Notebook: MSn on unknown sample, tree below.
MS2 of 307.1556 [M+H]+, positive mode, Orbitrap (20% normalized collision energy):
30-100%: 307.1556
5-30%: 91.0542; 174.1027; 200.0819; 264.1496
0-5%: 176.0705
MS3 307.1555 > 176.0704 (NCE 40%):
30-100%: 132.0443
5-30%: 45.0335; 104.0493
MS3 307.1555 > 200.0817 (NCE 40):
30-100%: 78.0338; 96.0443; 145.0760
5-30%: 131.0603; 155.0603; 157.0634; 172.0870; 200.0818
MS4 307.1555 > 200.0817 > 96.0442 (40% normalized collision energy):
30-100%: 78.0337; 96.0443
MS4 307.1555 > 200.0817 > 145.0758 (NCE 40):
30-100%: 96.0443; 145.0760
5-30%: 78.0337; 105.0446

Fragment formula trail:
C18H19N4O+ -(C7H9N)-> C11H10N3O+ -(C2HNO)-> C9H9N2+
Q: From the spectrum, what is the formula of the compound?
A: C18H18N4O
Q: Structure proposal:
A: CCc1c(C(=O)NCc2ccccc2)cnn1-c1ccccn1
